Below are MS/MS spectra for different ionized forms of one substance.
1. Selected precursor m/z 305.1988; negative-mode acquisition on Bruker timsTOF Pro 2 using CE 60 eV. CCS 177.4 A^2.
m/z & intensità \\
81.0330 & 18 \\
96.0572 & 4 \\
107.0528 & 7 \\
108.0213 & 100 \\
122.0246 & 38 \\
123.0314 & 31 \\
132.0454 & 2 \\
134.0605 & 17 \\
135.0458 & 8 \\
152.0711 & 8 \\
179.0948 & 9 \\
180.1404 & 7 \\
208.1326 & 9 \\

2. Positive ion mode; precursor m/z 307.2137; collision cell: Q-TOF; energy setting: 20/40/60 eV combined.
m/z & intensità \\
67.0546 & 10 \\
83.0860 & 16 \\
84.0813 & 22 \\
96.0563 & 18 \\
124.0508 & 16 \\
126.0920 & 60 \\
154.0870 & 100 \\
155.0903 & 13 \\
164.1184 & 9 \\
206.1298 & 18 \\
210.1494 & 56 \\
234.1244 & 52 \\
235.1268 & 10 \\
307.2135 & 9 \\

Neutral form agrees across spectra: 306.2061 from 305.1988 as [M-H]-; 306.2064 from 307.2137 as [M+H]+.
Q: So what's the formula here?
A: C16H26N4O2
Q: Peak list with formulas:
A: from the [M+H]+ precursor, 234.1244 C12H16N3O2+; 210.1494 C12H20NO2+; 154.0870 C8H12NO2+; 126.0920 C7H12NO+; 84.0813 C5H10N+
Q: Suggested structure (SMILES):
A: Cn1cc(NC(=O)C2(CC(=O)NC(C)(C)C)CCCC2)cn1
